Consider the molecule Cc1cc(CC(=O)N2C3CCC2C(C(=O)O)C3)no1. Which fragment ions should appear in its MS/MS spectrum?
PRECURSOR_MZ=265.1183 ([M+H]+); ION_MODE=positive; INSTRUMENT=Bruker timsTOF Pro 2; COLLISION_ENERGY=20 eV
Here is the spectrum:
**strong [over 30%]** 124.040 141.066 142.087 265.119
**medium [5 to 30%]** 96.045 124.076 219.113 247.108
